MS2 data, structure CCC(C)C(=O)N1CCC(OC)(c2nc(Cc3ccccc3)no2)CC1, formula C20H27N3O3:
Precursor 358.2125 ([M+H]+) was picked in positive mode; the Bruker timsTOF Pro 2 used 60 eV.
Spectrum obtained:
91.0549|100
82.0657|19
110.0609|17
117.0579|9
85.0650|9
168.0814|9
83.0500|9
195.0918|8
Ion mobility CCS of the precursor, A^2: 187.3
